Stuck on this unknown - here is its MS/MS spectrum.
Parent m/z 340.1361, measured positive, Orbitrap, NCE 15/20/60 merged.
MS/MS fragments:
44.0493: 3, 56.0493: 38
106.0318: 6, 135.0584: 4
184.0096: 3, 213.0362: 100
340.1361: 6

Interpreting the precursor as [M+H]+ gives M = 340.1361 - 1.0073, i.e. 339.1288 Da.
Candidates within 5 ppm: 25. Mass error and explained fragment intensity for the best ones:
C10H19F2N7O2S -0.2 ppm, 100%
C12H25N3O4S2 +0.5 ppm, 100%
C11H23FN5O2PS -1.7 ppm, 100%
C13H18FN7OS +3.1 ppm, 100%
Tied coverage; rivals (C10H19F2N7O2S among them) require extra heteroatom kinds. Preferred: C12H25N3O4S2, +0.5 ppm, RDBE 2.
Main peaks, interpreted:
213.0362 C5H13N2O3S2+, loss of C7H13NO
184.0096 C4H10NO3S2+, loss of C8H16N2O
135.0584 C4H11N2OS+, loss of C8H15NO3S
106.0318 C3H8NOS+, loss of C9H18N2O3S
56.0493 C3H6N+, loss of C9H20N2O4S2
Observed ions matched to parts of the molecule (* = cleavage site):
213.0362 *N1CCS(=O)(=NS(C)(=O)=O)CC1
135.0584 *N=S1(=O)CCN(*)CC1
Correct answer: CCC(C)(C)CNC(=O)N1CCS(=O)(=NS(C)(=O)=O)CC1 with formula C12H25N3O4S2
